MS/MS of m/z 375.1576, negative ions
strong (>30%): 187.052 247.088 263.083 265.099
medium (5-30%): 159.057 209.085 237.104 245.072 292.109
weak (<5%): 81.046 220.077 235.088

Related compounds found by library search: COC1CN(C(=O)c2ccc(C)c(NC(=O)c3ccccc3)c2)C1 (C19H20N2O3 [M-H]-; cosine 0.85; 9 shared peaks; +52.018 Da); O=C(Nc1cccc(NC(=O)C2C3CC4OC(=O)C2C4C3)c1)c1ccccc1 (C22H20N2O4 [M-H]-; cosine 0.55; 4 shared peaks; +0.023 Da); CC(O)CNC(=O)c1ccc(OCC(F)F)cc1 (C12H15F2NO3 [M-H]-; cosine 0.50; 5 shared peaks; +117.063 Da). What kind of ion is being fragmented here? [M-H]-. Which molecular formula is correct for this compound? C20H20N6O2. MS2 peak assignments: 265.099 C16H13N2O2-, 247.088 C16H11N2O-, 187.052 C10H7N2O2-. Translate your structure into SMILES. Cc1ccc(C(=O)NCc2nnnn2C2CC2)cc1NC(=O)c1ccccc1. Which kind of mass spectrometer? Bruker timsTOF Pro 2. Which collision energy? 40 eV. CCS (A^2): 191.9.
